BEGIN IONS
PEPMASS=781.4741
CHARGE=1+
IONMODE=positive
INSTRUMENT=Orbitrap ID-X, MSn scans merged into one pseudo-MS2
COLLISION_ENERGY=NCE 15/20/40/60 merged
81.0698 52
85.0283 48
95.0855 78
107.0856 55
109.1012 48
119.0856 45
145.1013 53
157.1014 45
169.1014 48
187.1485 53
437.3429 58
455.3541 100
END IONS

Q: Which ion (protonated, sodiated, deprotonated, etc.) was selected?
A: [M+H]+
Q: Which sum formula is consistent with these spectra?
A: C42H68O13
Q: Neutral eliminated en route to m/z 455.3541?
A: C12H22O10
Q: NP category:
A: Terpenoids / Triterpenoids / Oleanane triterpenoids
Q: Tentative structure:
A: CC1OC(OC2CCC3(C)C(CCC4(C)C3C=CC35OCC6(CCC(C)(C)CC63)C(O)CC45C)C2(C)CO)C(O)C(OC2OC(CO)C(O)C(O)C2O)C1O
